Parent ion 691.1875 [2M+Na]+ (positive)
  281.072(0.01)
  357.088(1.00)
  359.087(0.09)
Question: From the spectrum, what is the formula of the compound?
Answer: C16H18N2O4S
Question: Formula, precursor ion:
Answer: C32H36N4NaO8S2+
Question: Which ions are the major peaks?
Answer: 357.088 C16H18N2NaO4S+
Question: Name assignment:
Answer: 1-[1-(2-cyanobenzenesulfonyl)piperidin-4-yl]cyclopropane-1-carboxylic acid
Question: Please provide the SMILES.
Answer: c1(S(=O)(=O)N2CCC(C3(C(=O)O)CC3)CC2)ccccc1C#N
Question: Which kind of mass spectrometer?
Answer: Bruker timsTOF Pro 2
Question: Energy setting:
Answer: 60 eV
Question: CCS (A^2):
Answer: 250.5
